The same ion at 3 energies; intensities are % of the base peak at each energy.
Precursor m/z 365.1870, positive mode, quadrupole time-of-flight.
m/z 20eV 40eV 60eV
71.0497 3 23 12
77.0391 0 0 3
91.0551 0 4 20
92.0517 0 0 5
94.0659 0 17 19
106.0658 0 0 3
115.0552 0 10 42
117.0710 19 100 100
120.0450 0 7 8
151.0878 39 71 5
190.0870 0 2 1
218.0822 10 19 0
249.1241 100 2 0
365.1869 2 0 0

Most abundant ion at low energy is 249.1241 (C13H17N2O3+); at high energy it is 117.0710 (C9H9+).
Question: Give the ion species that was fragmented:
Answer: [M+H]+
Question: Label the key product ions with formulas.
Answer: 249.1241 C13H17N2O3+, 218.0822 C12H12NO3+, 151.0878 C8H11N2O+, 117.0710 C9H9+, 115.0552 C9H7+, 94.0659 C6H8N+, 91.0551 C7H7+, 71.0497 C4H7O+
Question: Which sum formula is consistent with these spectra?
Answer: C22H24N2O3
Question: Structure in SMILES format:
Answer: CN(C(=O)c1cccc(NC(=O)C2CCCO2)c1)C1CCc2ccccc21
